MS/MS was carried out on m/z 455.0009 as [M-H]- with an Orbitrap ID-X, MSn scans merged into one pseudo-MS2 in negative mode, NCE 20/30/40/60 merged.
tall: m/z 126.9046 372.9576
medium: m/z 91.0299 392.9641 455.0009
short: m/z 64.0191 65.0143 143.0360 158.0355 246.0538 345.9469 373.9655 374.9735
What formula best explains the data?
C16H14FIN4O3
Major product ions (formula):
392.9641 C14H7FIN4O-; 372.9576 C14H6IN4O-; 126.9046 I-
Is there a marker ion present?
126.9046 = iodide
What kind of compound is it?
Imidazopyridines
Any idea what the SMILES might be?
c1ncc2ccc(C(=O)NOCCO)c(Nc3ccc(I)cc3F)n12
